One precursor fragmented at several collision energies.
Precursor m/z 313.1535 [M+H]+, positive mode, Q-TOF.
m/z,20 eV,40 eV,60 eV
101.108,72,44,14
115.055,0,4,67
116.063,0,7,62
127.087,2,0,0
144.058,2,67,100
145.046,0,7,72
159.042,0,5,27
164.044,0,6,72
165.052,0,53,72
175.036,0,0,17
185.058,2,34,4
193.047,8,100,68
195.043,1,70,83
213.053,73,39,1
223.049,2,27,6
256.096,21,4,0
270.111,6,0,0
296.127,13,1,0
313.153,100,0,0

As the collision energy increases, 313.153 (C16H20F3N2O+) gives way to 144.058 (C10H8O+) as the dominant ion.
FRAGMENTS	296.127 C16H17F3NO+, 256.096 C13H13F3NO+, 213.053 C11H8F3O+, 195.043 C11H6F3+, 193.047 C11H7F2O+, 185.058 C10H8F3+, 159.042 C8H6F3+, 144.058 C10H8O+
FORMULA	C16H19F3N2O
SMILES	C1CNCC(C)N1C(=O)C1CC1c1cccc(C(F)(F)F)c1
